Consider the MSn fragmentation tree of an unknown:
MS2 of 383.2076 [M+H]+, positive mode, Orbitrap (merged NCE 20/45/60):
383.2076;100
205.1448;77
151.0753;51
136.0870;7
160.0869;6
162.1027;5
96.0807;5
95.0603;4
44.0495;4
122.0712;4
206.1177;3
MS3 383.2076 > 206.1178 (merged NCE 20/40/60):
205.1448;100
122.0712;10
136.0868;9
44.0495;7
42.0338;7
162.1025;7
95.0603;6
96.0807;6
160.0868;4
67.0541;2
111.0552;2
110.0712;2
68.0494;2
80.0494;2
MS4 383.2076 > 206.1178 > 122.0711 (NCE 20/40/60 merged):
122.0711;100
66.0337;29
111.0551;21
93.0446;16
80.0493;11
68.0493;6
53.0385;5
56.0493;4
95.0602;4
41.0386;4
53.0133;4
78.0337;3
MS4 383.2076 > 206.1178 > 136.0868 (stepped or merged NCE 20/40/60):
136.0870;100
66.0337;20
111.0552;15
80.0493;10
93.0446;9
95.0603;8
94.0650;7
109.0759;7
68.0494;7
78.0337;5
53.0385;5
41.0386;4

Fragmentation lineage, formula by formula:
C21H27N4O3+ -(C9H11N3O)-> C12H16NO2+
Predicted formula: C21H26N4O3
Inferred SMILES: C(C(=O)N1CC2CN(c3nccc(C)n3)CC2C1)c1ccc(OC)c(OC)c1
